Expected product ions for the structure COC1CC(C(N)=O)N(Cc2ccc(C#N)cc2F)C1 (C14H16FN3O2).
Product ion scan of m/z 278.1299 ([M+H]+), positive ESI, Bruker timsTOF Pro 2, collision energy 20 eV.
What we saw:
134.041	3
201.083	15
233.109	100
278.131	6
